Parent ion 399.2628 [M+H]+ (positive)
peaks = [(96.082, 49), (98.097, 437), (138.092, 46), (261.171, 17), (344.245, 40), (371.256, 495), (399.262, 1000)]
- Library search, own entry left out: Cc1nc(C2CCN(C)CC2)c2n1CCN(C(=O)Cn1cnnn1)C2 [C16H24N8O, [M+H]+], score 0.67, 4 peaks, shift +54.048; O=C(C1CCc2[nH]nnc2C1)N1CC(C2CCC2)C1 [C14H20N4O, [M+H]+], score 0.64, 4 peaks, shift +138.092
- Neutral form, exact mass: 398.2543
- Formulas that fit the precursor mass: C24H37ClF2 (+0.8 ppm), C18H39ClN2O5 (+1.9 ppm), C20H30N8O (+3.2 ppm), C22H31FN6 (-9.8 ppm); 47 CHNOPSFCl formulas within 10 ppm
- Which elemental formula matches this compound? C20H30N8O
- Which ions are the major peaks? 138.092 C8H12NO+; 98.097 C6H12N+; 96.082 C6H10N+
- Write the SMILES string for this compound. O=C(CCN1CCCCC1)NCC1CC2CCC(C1)N2c1nccn2nnnc12
- MS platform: Bruker timsTOF Pro 2
- Energy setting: 20 eV
- CCS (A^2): 191.4
